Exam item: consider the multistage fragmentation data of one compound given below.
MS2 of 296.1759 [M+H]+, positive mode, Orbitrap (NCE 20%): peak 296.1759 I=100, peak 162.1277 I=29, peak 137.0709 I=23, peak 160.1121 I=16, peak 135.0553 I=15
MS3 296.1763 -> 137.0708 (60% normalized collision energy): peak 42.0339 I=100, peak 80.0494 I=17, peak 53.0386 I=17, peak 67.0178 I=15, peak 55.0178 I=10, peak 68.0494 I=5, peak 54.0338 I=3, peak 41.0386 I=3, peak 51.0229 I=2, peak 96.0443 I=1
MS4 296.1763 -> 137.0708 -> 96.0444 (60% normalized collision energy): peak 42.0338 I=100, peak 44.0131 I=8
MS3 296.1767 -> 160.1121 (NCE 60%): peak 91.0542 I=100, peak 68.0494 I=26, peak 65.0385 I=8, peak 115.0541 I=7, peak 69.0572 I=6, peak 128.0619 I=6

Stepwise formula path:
C18H22N3O+ -(C11H13N)-> C7H9N2O+ -(C2H3N)-> C5H6NO+
C18H22N3O+ -(C7H8N2O)-> C11H14N+
Formula: C18H21N3O
Smiles: Cc1ncc(C(=O)N2CCC(Cc3ccccc3)C2)c(C)n1
